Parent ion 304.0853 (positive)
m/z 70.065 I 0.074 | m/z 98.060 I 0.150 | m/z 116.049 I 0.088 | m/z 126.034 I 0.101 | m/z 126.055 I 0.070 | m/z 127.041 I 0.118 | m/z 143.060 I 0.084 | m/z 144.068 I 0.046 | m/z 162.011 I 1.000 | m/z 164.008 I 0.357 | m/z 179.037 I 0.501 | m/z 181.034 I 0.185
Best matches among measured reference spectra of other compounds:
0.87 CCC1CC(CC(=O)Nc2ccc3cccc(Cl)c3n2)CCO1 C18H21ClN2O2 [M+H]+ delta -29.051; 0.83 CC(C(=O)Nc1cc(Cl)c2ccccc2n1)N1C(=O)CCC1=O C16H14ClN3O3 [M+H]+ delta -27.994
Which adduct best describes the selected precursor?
[M+H]+
Neutral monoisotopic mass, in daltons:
303.0775
Based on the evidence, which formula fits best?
C15H14ClN3O2
Write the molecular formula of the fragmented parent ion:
C15H15ClN3O2+
Annotate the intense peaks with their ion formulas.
179.037 C9H8ClN2+; 162.011 C9H5ClN+; 143.060 C9H7N2+; 127.041 C9H5N+; 126.055 C6H8NO2+; 126.034 C9H4N+; 98.060 C5H8NO+; 70.065 C4H8N+
RDBE:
10
Translate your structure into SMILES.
O=C1CC(C(=O)Nc2ccc3cccc(Cl)c3n2)CCN1
Which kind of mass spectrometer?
Bruker timsTOF Pro 2
CE:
60 eV
Collision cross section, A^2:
163.6
